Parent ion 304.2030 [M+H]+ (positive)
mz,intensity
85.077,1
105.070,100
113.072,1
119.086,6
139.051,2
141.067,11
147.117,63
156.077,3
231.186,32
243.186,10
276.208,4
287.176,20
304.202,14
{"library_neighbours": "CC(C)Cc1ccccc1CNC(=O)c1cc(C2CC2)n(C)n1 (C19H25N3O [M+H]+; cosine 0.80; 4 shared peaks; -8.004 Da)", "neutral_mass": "303.1947", "formula": "C17H25N3O2", "precursor_ion": "C17H26N3O2+", "groups": "amide; lactam; tertiary amine; benzene ring; piperazine", "smiles": "CC(C)Cc1ccccc1CN1CCN(CC(N)=O)C(=O)C1", "name": "2-(4-{[2-(2-methylpropyl)phenyl]methyl}-2-oxopiperazin-1-yl)acetamide", "instrument": "Bruker timsTOF Pro 2", "collision_energy": "20 eV", "ccs": "173.4"}
